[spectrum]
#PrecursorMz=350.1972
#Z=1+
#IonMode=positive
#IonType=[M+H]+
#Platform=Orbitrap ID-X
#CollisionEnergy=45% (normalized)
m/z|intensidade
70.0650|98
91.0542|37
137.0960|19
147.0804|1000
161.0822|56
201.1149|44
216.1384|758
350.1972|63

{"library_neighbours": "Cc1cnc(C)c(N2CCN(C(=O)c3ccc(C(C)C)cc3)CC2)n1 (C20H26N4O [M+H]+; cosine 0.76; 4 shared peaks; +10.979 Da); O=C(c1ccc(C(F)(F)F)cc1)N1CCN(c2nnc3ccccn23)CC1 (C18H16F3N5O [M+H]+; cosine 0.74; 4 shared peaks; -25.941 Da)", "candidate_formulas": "C16H28FNO6 (-0.4 ppm), C12H27N7O3S (+0.9 ppm), C20H23N5O (-1.0 ppm), C17H29F2NO2S (+3.5 ppm), C17H24FN5O2 (-4.2 ppm); 13 CHNOPSFCl formulas within 5 ppm", "formula": "C20H23N5O", "fragments": "216.1384 C14H18NO+, 201.1149 C13H15NO+, 161.0822 C8H9N4+, 147.0804 C10H11O+, 91.0542 C7H7+, 70.0650 C4H8N+", "diagnostic_ions": "91.0542 = benzyl/tropylium", "rdbe": "12", "smiles": "CC(C)c1ccc(C(=O)N2CCN(c3cccc4nncn34)CC2)cc1"}
